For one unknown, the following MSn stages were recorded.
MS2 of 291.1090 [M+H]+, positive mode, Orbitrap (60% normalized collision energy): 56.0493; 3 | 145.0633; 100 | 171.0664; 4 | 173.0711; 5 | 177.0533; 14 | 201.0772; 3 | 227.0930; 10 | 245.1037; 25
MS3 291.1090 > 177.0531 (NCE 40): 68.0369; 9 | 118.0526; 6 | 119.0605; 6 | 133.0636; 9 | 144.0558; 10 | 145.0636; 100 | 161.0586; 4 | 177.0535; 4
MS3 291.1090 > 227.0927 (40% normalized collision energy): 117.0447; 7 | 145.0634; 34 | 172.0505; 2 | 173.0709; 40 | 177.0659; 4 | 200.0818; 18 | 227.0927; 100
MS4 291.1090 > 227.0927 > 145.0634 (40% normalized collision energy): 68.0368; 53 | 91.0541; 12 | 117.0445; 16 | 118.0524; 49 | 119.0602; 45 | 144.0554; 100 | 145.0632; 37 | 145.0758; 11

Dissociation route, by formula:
C13H15N4O4+ -(CH4O3)-> C12H11N4O+ -(C4H4NO)-> C8H7N3+
formula	C13H14N4O4
smiles	CC(O)(CNC(=O)c1ccc(-n2ccnc2)nc1)C(=O)O
